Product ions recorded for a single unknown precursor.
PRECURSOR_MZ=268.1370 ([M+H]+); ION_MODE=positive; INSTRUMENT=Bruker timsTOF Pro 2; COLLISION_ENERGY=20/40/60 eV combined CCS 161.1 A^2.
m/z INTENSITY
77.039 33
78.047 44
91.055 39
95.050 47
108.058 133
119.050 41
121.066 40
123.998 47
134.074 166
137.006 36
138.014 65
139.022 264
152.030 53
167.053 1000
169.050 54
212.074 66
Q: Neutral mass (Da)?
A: 267.1293
Q: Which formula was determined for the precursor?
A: C14H22NO2S+
Q: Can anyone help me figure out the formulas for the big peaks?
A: 212.074 C10H14NO2S+; 167.053 C9H11OS+; 139.022 C7H7OS+; 138.014 C7H6OS+; 108.058 C7H8O+
Q: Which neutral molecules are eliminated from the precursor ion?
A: C4H8 (butene) to 212.074
Q: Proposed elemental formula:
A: C14H21NO2S
Q: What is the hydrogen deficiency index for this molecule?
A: 5
Q: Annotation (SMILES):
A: COc1ccc(SC(C)C(=O)NC(C)(C)C)cc1
